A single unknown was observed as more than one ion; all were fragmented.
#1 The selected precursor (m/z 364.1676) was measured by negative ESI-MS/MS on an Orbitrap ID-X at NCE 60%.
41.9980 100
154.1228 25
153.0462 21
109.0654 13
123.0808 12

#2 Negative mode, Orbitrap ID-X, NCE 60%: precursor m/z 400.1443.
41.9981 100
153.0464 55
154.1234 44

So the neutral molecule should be 365.1749 from 364.1676 as [M-H]-; 365.1749 from 400.1443 as [M+Cl]-.
Empirical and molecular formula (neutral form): C18H24FN3O4. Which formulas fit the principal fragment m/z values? from the [M-H]- precursor, 109.0654 C7H9O-, 41.9980 CNO-. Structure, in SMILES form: NC(=O)c1cc(NC(=O)N2CCOCC2C2CCCCC2O)ccc1F.
